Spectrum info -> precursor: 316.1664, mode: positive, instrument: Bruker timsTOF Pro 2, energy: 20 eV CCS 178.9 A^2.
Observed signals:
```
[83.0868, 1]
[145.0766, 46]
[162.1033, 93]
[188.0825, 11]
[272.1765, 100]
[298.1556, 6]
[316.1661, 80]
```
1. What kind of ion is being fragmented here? [M+H]+
2. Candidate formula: C17H21N3O3
3. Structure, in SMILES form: Cc1ccc2[nH]c(CNC(=O)C(C(=O)O)C3CCCC3)nc2c1
